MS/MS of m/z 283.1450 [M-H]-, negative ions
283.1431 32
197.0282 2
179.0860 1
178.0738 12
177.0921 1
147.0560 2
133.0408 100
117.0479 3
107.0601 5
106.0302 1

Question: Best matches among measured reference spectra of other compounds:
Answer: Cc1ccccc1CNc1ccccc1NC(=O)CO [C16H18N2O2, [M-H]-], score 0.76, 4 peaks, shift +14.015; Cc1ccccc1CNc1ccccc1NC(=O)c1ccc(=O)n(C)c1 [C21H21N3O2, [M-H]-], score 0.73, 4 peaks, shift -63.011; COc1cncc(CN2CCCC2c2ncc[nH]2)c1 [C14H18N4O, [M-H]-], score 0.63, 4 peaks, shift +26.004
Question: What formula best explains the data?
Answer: C17H20N2O2
Question: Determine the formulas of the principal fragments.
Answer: 178.0738 C9H10N2O2-, 133.0408 C7H5N2O-, 107.0601 C6H7N2-
Question: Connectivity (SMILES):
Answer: COCC(=O)Nc1ccccc1NCc1ccccc1C
Question: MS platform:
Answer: Bruker timsTOF Pro 2
Question: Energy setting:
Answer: stepped 20/40/60 eV
Question: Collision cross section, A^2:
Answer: 172.6
